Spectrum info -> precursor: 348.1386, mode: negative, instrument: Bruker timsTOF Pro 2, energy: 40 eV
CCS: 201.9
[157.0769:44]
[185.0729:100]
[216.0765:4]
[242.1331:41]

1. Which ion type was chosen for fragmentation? [M-H]-
2. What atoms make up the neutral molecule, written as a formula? C17H23N3O3S
3. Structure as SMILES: Cc1cccc2[nH]c(CCC(=O)N(CCS(C)(=O)=O)C3CC3)nc12
